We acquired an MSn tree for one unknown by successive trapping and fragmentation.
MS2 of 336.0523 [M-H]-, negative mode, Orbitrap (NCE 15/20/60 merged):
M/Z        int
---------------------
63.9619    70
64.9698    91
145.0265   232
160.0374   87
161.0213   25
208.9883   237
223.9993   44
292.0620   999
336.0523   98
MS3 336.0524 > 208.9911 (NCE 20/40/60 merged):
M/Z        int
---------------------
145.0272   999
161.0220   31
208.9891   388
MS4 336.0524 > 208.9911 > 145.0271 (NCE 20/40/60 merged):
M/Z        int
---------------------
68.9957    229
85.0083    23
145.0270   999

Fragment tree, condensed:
C13H13F3NO4S- -(C4H8F3N)-> C9H5O4S-
Elemental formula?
C13H14F3NO4S
Write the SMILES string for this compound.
c1c(C(F)(F)F)cccc1S(=O)(=O)N1CCCC1CC(=O)O
